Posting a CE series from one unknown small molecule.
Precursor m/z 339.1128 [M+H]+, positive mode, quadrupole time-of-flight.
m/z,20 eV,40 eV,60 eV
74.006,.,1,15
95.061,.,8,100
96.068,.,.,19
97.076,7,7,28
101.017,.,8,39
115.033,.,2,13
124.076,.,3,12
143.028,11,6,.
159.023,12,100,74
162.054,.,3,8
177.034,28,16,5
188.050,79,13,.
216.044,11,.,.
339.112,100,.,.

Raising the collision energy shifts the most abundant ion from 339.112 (C14H19N4O4S+) to 95.061 (C5H7N2+).
Key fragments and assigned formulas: 216.044 C7H10N3O3S+; 143.028 C5H7N2OS+; 124.076 C7H10NO+; 115.033 C4H7N2S+; 101.017 C3H5N2S+; 97.076 C5H9N2+; 95.061 C5H7N2+. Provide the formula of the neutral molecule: C14H18N4O4S. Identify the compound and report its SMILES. COc1cccc(NC(=O)CNS(=O)(=O)c2cn(C)c(C)n2)c1. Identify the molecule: 2-(1,2-dimethyl-1H-imidazole-4-sulfonamido)-N-(3-methoxyphenyl)acetamide.
